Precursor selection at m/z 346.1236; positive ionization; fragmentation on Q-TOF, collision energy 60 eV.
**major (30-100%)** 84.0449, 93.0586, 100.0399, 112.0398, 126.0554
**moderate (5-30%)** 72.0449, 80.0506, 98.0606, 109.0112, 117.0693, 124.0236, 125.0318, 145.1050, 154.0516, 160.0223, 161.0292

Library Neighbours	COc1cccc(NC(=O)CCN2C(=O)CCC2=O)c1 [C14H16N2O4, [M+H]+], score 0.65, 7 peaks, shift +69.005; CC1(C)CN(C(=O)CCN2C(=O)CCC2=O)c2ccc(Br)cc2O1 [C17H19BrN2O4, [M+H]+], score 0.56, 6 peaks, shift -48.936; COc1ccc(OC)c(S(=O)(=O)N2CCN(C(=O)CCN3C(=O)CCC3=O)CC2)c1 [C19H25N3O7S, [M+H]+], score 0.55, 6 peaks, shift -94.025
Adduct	[M+H]+
Formula	C17H19N3O3S
Smiles	CC(CNC(=O)CCN1C(=O)CCC1=O)c1nc2ccccc2s1
